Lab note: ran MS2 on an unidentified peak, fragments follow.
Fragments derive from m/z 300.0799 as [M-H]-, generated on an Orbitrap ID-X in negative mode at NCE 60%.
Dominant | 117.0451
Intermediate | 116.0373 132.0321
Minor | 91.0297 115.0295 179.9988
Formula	C15H15N3O2S
Name	N-(2,5-dimethylphenyl)-1H-pyrrolo[2,3-b]pyridine-3-sulfonamide
Smiles	c12cccnc1[nH]cc2S(=O)(=O)Nc1cc(C)ccc1C
